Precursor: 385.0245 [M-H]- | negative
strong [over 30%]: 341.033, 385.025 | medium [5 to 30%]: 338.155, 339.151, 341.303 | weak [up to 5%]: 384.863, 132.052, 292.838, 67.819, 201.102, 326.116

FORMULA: C13H14ClF3N2O4S
FRAGMENTS: 341.033 C12H13ClF3N2O2S-
GROUPS: carboxylic acid, tertiary amine, sulfonamide, benzene ring, piperazine, trifluoromethyl, aryl chloride
SMILES: FC(F)(F)c1cc(S(=O)(=O)N2CCN(CC(=O)O)CC2)ccc1Cl
INSTRUMENT: Bruker timsTOF Pro 2
COLLISION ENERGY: 20 eV
CCS: 185.4
